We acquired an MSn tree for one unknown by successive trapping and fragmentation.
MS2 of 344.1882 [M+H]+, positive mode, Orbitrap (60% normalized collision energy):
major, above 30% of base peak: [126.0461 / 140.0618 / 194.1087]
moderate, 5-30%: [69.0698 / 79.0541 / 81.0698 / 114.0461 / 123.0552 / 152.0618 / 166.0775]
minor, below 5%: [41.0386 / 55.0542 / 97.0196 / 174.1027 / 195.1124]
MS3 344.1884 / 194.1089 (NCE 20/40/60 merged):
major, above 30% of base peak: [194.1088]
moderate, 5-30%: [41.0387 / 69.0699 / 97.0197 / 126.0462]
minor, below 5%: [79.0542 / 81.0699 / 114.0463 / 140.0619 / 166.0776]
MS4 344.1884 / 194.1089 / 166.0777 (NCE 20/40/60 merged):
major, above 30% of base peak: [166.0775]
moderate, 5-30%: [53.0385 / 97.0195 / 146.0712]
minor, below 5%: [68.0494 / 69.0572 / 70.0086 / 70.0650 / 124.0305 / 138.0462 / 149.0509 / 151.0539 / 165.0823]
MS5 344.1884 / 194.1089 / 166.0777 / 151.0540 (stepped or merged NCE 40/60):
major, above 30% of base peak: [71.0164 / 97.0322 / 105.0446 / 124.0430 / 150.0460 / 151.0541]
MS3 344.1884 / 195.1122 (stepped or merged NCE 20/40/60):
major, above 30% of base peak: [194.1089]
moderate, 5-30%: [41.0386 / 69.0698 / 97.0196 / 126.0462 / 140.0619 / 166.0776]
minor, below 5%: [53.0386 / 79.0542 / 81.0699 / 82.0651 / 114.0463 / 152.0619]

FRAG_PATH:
C18H23FN5O+, minus C8H10N2O gives C10H13FN3+, minus C2H4 gives C8H9FN3+, minus CH3 gives C7H6FN3+
1. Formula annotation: C18H22FN5O
2. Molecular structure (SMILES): Fc1cncnc1N1CCC(COc2cc(C3CCC3)ncn2)CC1
